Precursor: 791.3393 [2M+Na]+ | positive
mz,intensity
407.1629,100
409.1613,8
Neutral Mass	384.1732
Formula	C19H24N6OS
Fragments	407.1629 C19H24N6NaOS+
Instrument	Bruker timsTOF Pro 2
Collision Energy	20 eV
Ccs	282.6
